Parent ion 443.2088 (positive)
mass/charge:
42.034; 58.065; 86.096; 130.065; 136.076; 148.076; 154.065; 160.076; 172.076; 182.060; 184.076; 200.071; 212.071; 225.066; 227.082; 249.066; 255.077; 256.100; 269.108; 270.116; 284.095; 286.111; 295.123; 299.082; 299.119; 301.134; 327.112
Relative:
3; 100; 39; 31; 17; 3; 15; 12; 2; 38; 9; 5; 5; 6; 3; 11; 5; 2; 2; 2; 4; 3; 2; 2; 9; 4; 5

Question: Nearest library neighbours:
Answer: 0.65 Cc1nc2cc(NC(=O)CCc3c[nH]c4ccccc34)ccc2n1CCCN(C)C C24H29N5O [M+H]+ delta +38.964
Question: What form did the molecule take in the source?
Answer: [M+H]+
Question: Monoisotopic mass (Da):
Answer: 442.2005
Question: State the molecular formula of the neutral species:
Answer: C26H26N4O3
Question: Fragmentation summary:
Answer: 130.065 C9H8N+, 86.096 C5H12N+, 58.065 C3H8N+
Question: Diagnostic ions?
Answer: 130.065 = indolylmethyl (quinolinium), 58.065 = dimethyliminium
Question: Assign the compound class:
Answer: Organoheterocyclic compounds > Indoles and derivatives > N-alkylindoles
Question: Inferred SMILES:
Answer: C1(c2c[nH]c3ccccc23)=C(c2cn(CCCN(C)C)c3ccc(OC)cc23)C(=O)NC1=O
Question: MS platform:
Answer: Orbitrap ID-X
Question: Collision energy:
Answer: 60% (normalized)
